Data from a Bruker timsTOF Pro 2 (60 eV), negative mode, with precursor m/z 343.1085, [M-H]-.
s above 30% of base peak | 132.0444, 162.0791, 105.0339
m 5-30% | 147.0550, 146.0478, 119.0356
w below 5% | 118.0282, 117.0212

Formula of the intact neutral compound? C16H17ClN6O. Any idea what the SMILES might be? Cc1ccc(NC(=O)Cn2cnc3c(N(C)C)ncnc32)cc1Cl. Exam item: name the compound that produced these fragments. N-(3-chloro-4-methylphenyl)-2-[6-(dimethylamino)-9H-purin-9-yl]acetamide.
